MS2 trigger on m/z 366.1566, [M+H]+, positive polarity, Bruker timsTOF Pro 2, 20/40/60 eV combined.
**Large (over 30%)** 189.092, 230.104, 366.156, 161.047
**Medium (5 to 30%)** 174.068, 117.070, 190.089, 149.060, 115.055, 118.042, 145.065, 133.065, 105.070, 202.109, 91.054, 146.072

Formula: C19H19N5O3
Smiles: Cc1ccnc2nc(C(=O)N3CCCC3c3ccc4c(c3)OCCO4)nn12
